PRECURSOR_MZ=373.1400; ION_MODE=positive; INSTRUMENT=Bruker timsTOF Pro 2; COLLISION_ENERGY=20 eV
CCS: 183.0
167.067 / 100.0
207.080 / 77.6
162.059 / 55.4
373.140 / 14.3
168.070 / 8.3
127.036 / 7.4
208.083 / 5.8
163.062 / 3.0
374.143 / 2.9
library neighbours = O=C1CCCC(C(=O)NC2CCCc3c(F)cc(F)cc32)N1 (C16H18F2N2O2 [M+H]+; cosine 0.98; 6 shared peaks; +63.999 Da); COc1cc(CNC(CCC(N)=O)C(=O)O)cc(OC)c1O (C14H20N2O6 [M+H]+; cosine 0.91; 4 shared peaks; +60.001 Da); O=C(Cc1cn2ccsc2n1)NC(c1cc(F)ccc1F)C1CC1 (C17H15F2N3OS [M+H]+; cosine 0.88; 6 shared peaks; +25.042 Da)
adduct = [M+H]+
formula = C17H22F2N2O3S
smiles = CN(CC(=O)NC1(c2c(F)cccc2F)CCC1)C1CCS(=O)(=O)C1
name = N-[1-(2,6-difluorophenyl)cyclobutyl]-2-[(1,1-dioxo-1lambda6-thiolan-3-yl)(methyl)amino]acetamide
